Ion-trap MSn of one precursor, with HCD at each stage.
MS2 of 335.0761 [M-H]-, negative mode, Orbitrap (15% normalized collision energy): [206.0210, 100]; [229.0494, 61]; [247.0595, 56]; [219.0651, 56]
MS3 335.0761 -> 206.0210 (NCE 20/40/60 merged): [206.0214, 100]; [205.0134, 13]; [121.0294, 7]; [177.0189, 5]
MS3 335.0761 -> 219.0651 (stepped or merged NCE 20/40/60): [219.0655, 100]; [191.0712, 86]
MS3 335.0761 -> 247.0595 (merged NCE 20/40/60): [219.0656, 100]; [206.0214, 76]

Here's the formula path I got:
C16H15O8- -(C6H9O3)-> C10H6O5-
C16H15O8- -(C4H4O4)-> C12H11O4-
C16H15O8- -(C3H4O3)-> C13H11O5-
- So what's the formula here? C16H16O8
- Is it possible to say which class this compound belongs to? Organoheterocyclic compounds > Naphthopyrans > Naphthopyranones
- Structure, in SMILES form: c12cccc(O)c1C(=O)C1(O)C(C)OC(CC(=O)O)CC1(O)C2=O
- Identify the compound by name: Nanaomycin F
